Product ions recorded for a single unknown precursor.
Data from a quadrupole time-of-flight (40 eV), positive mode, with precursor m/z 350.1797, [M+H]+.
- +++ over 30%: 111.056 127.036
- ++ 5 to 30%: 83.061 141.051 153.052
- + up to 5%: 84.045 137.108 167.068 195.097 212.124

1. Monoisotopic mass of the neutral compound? 349.1714
2. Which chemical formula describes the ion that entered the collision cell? C17H22F2N5O+
3. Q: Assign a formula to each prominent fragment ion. 167.068 C10H9F2+; 153.052 C9H7F2+; 141.051 C8H7F2+; 127.036 C7H5F2+; 84.045 C4H6NO+
4. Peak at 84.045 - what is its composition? C4H6NO+
5. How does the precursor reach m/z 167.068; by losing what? C7H13N5O
6. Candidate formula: C17H21F2N5O
7. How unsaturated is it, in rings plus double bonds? 9
8. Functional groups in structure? amide; primary amine; benzene ring; pyrrolidine; aryl fluoride
9. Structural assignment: CC1(Cc2ccc(F)c(F)c2)CCCN1C(=O)c1cn(CCN)nn1
